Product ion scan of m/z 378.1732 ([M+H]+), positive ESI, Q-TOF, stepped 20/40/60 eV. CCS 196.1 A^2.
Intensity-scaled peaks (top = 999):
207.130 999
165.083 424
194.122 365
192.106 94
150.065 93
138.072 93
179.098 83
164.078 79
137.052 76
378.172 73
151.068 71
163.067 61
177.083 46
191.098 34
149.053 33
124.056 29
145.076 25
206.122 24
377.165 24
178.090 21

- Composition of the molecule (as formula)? C21H20FN5O
- Notes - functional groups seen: aniline nitrogen; nitrile; benzene ring; aryl fluoride
- What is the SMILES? C(c1nnc(-c2ccc(C#N)cc2)o1)N1CCN(CCC)c2ccc(F)cc21
